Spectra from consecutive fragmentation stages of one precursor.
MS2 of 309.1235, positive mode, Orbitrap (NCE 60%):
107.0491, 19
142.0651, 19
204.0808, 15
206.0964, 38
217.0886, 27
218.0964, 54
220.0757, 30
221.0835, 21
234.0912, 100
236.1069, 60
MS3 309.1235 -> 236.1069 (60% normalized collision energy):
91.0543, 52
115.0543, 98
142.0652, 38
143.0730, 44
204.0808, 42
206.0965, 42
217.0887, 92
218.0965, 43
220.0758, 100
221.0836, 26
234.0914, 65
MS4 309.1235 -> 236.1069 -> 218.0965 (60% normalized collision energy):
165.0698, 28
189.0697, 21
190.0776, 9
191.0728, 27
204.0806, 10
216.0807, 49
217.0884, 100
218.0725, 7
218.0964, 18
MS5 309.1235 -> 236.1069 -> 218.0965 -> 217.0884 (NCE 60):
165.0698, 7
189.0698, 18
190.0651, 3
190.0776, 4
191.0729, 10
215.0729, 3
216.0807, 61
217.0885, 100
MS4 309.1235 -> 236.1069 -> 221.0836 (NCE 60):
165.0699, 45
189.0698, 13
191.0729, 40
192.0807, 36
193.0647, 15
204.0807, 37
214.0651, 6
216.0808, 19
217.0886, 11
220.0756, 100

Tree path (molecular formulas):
C18H17N2O3+ -(C2H3NO2)-> C16H14NO+ -(H2O)-> C16H12N+ -(H)-> C16H11N+
C18H17N2O3+ -(C2H3NO2)-> C16H14NO+ -(CH3)-> C15H11NO+
Q: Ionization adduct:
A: [M+H]+
Q: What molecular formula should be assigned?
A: C18H16N2O3
Q: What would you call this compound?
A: 1-(4-hydroxyphenyl)-2,3,4,9-tetrahydro-1H-beta-carboline-3-carboxylic acid
Q: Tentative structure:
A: O=C(O)C1Cc2c([nH]c3ccccc23)C(c2ccc(O)cc2)N1
